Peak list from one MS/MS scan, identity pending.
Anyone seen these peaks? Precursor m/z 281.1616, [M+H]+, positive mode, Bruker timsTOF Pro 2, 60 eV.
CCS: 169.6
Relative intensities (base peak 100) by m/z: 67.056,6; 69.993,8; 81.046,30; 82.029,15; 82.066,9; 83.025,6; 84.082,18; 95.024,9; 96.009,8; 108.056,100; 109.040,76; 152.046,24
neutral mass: 280.1535
precursor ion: C13H21N4O3+
fragments: 109.040 C5H5N2O+; 108.056 C5H6N3+; 81.046 C4H5N2+
formula: C13H20N4O3
rdbe: 6
groups: methoxy; urea; pyrrolidine; pyrimidine
smiles: CCOCC1CCN(C(=O)Nc2ccnc(OC)n2)C1
